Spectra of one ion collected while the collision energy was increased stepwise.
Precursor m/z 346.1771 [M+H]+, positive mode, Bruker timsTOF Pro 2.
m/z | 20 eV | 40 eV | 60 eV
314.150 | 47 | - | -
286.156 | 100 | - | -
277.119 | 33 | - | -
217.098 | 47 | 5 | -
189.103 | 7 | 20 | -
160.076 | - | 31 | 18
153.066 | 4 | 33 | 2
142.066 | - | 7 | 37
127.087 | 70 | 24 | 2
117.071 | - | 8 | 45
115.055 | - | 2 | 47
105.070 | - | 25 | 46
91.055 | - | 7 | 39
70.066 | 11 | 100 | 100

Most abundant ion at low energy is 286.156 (C16H20N3O2+); at high energy it is 70.066 (C4H8N+).
{"fragments": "314.150 C17H20N3O3+, 286.156 C16H20N3O2+, 277.119 C14H17N2O4+, 217.098 C12H13N2O2+, 189.103 C11H13N2O+, 160.076 C10H10NO+, 153.066 C7H9N2O2+, 142.066 C10H8N+", "formula": "C18H23N3O4", "smiles": "COC(=O)C(C)(CNC(=O)N1CC(=O)N(C2CC2)C1)c1ccccc1", "name": "methyl 3-[(3-cyclopropyl-4-oxoimidazolidine-1-carbonyl)amino]-2-methyl-2-phenylpropanoate"}
